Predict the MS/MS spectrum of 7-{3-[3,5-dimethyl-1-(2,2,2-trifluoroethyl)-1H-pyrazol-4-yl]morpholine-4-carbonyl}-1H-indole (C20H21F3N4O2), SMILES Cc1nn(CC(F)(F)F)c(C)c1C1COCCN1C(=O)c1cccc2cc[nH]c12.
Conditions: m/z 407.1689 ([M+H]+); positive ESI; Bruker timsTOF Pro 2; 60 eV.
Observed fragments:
strong (>30%): 116.050 144.045
medium (5-30%): 89.039 143.061 221.090
weak (<5%): 109.076 124.037 159.073 179.080 187.087
